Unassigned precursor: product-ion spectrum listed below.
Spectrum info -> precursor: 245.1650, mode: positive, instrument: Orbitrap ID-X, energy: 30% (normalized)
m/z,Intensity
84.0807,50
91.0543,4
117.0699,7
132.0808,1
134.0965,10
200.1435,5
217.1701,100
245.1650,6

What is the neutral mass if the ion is [M+H]+? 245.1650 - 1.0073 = 244.1577 Da.
Formula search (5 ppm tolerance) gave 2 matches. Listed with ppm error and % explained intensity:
C15H20N2O +0.7 ppm, 100%
C12H21FN2O2 -4.0 ppm, 28%
Preferred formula C15H20N2O -- +0.7 ppm, RDBE 7, strongest fragment support.
What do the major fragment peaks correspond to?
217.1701 C14H21N2+, loss of carbon monoxide (CO)
200.1435 C14H18N+, loss of formamide (or NH3 + CO) (CH3NO)
134.0965 C9H12N+, loss of C6H9NO
117.0699 C9H9+, loss of C6H12N2O
91.0543 C7H7+, loss of C8H14N2O; benzyl/tropylium
84.0807 C5H10N+, loss of C10H11NO; tetrahydropyridinium (piperidine type)
Fragment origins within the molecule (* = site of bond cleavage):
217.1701 *NC(Cc1ccccc1)CN1CCCCC1*
200.1435 *C(Cc1ccccc1)CN1CCCCC1*
134.0965 *CC(Cc1ccccc1)N*
117.0699 *CC(*)Cc1ccccc1
Our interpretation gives Verruculotoxin (C15H20N2O): O=C1NC(Cc2ccccc2)CN2CCCCC12
What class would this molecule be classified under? Amino acids, peptides, and analogues
Organisms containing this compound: Talaromyces verruculosus
